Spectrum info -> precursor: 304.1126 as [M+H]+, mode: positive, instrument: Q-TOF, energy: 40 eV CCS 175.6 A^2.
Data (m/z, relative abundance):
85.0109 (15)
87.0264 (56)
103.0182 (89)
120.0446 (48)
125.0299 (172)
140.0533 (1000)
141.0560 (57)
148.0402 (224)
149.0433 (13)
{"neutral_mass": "303.1041", "precursor_ion": "C15H18N3O2S+", "fragments": "148.0402 C8H6NO2+, 140.0533 C7H10NS+, 125.0299 C6H7NS+", "formula": "C15H17N3O2S", "rdbe": "9", "groups": "amide, benzene ring, thiazole", "smiles": "CCc1csc(C(C)NC(=O)c2ccc(C(N)=O)cc2)n1"}
